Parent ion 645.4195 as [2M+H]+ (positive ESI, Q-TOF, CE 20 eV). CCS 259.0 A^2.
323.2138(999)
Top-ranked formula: C18H27FN2O2. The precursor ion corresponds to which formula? C36H55F2N4O4+.
